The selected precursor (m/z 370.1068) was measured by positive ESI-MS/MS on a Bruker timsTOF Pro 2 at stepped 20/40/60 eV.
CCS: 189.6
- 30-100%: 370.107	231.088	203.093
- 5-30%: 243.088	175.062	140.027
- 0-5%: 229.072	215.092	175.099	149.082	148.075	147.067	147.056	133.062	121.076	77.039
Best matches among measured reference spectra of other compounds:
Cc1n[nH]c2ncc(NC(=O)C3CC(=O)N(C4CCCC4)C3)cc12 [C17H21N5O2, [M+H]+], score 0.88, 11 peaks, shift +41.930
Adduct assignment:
[M+H]+
So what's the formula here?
C18H16ClN5O2
Annotate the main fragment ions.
243.088 C12H11N4O2+; 231.088 C11H11N4O2+; 203.093 C10H11N4O+; 175.062 C8H7N4O+; 140.027 C7H7ClN+
Candidate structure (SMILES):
N(C(=O)C1CC(=O)N(c2ccccc2Cl)C1)c1cnc2[nH]nc(C)c2c1
